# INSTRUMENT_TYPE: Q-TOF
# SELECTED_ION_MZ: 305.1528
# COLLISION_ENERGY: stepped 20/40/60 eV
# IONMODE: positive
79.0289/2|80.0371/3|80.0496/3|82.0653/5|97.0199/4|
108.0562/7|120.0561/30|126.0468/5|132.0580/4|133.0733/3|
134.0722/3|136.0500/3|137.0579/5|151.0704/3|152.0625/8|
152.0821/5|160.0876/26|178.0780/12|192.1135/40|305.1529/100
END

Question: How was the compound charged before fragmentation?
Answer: [M+H]+
Question: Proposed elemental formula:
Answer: C14H17FN6O
Question: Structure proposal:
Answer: COC1CC(CNc2ncc(F)cn2)N(c2ccncn2)C1
